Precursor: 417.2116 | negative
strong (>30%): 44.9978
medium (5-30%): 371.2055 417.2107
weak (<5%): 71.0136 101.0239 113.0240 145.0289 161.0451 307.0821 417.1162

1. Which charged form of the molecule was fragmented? [M+HCOO]-
2. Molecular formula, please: C19H32O7
3. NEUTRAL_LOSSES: CH2O2 (formic acid from the adduct) to 371.2055
4. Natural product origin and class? Terpenoids; Apocarotenoids; Apocarotenoids(ε-)
5. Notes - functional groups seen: ketone, alcohol, glycoside
6. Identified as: 3,5,5-Trimethyl-4-[3-(beta-D-glucopyranosyloxy)butyl]-2-cyclohexene-1-one
7. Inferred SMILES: CC1=CC(=O)CC(C)(C)C1CCC(C)OC1OC(CO)C(O)C(O)C1O
8. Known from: Epimedium sagittatum, Epimedium grandiflorum
9. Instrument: Orbitrap ID-X
10. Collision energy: NCE 20%
